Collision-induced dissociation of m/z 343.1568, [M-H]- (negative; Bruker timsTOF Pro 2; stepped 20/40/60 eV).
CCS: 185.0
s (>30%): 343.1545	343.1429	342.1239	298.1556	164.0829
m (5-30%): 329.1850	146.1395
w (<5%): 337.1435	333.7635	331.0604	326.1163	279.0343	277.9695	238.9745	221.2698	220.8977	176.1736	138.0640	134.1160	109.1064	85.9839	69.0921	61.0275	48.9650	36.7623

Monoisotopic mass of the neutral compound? 344.1649
So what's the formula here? C18H21FN4O2
What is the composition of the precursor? C18H20FN4O2-
Identify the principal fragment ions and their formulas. 164.0829 C8H10N3O-
Best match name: 4-(4-fluorophenyl)-N-{[(1S,2S,4R)-2-hydroxy-4-(4H-1,2,4-triazol-3-yl)cyclopentyl]methyl}but-3-enamide
Give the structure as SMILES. O=C(CC=Cc1ccc(F)cc1)NCC1CC(c2nnc[nH]2)CC1O
